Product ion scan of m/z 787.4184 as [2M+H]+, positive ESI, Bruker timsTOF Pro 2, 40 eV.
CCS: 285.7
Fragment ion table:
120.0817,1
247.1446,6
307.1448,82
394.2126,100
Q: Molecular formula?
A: C23H27N3O3
Q: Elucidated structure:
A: Cc1ccc(N2CCC(Nc3cccc(C(=O)N4CCOCC4)c3C)C2=O)cc1
